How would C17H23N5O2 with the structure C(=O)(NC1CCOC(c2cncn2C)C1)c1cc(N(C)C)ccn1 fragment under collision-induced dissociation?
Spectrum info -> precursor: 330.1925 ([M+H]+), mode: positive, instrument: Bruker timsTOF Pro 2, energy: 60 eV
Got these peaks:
121.0765 100 C7H9N2+
83.0611 26 C4H7N2+
208.1078 23 C10H14N3O2+
94.0655 18 C6H8N+
135.0921 18 C8H11N2+
106.0526 14 C6H6N2+
95.0606 11 C5H7N2+
83.0496 9 C5H7O+
106.0655 7 C7H8N+
123.0921 7 C7H11N2+
93.0574 6 C6H7N+
109.0765 6 C6H9N2+
133.0764 6 C8H9N2+
80.0496 6 C5H6N+
92.0498 6 C6H6N+
108.0808 5
CCS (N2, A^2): 185.5
